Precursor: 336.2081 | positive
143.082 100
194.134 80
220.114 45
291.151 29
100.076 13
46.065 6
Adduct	[M+H]+
Formula	C18H26FN3O2
Smiles	C(CC(=O)N(C)C)NC(=O)N1CCC(Cc2cccc(F)c2)CC1
Instrument	Orbitrap ID-X
Collision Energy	NCE 30
